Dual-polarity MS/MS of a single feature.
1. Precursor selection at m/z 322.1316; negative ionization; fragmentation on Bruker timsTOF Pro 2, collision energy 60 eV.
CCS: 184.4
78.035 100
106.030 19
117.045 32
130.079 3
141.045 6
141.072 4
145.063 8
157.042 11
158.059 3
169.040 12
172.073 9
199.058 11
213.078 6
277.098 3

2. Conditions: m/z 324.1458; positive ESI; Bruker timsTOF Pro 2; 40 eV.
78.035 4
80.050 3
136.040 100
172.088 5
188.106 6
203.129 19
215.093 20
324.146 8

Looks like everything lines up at 323.1389 from 322.1316 as [M-H]-; 323.1385 from 324.1458 as [M+H]+ neutral.
Formula	C17H17N5O2
Fragments	from the [M-H]- precursor, 213.078 C11H9N4O-, 141.045 C9H5N2-, 106.030 C6H4NO-, 78.035 C5H4N-
Smiles	COc1ncccc1C(=O)Nc1cccc(-c2nnc(C)n2C)c1
Name	N-[3-(4,5-dimethyl-4H-1,2,4-triazol-3-yl)phenyl]-2-methoxypyridine-3-carboxamide
